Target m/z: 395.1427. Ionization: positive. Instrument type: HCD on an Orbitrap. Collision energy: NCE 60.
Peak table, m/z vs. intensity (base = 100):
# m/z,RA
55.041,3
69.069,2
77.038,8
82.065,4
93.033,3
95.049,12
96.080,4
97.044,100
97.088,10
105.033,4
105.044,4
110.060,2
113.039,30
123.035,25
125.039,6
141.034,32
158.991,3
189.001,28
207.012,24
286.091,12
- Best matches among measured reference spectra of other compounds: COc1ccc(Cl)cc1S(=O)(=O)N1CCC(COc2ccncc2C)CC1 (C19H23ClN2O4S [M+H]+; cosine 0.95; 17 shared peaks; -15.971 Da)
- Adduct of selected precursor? [M+H]+
- Candidate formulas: C12H20F2N8O3S (+1.8 ppm), C19H23FN2O4S (-2.1 ppm), C10H22F3N6O5P (+3.3 ppm), C12H23FN8O2S2 (-3.9 ppm), C21H27ClO3S (-3.9 ppm); 74 CHNOPSFCl formulas within 5 ppm
- So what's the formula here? C19H23FN2O4S
- Note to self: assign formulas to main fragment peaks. 189.001 C7H6FO3S+; 113.039 C6H6FO+; 97.088 C6H11N+; 97.044 C6H6F+; 95.049 C6H7O+
- Diagnostic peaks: 77.038 = phenyl
- Output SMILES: COc1ccc(F)cc1S(=O)(=O)N1CCC(COc2ncccc2C)CC1
